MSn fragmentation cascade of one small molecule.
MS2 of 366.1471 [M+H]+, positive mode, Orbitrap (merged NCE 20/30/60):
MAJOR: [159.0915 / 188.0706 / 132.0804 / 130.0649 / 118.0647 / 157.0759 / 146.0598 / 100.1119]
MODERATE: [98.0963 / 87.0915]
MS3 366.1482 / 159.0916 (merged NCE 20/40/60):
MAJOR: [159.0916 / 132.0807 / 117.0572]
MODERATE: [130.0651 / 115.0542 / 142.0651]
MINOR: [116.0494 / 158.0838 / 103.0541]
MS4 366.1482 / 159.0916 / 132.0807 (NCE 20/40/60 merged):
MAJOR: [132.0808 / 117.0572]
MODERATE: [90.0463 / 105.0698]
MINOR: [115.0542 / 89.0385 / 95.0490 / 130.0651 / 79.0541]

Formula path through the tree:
C17H24N3O4S+, minus C7H13NO4S gives C10H11N2+, minus CHN gives C9H10N+
{"formula": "C17H23N3O4S", "smiles": "CC1CCN(S(=O)(=O)NC(Cc2c[nH]c3ccccc23)C(=O)O)CC1", "name": "(2R)-3-(1H-indol-3-yl)-2-{[(4-methylpiperidin-1-yl)sulfonyl]amino}propanoic acid"}
